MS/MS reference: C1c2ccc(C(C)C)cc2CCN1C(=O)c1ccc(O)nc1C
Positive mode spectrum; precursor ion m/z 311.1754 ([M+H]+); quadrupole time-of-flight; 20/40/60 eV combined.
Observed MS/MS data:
High [> 30 %]: 136.040	174.128	311.176 | Mid [5–30 %]: 108.045	138.055	159.106	176.144
Ion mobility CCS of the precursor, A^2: 186.2
